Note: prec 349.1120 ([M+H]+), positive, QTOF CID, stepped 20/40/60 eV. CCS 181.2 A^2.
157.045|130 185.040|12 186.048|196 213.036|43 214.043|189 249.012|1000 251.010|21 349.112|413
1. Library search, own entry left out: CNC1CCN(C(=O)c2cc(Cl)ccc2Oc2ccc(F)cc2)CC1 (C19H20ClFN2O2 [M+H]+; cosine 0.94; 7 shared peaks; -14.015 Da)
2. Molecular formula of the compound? C18H18ClFN2O2
3. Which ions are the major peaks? 249.012 C13H7ClFO2+; 213.036 C13H6FO2+; 157.045 C11H6F+
4. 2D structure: NCC1CCN(C(=O)c2cc(Cl)ccc2Oc2ccc(F)cc2)C1
